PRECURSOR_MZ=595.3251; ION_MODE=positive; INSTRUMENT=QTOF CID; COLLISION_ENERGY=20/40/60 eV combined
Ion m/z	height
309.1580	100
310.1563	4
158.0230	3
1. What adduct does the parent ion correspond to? [2M+Na]+
2. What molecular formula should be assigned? C17H22N2O2
3. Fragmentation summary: 309.1580 C17H22N2NaO2+; 158.0230 C9H4NO2+
4. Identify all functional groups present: carboxylic acid, tertiary amine, pyridine, piperidine
5. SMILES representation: O=C(O)c1cccnc1CN1CCCC2(CC=CCC2)C1
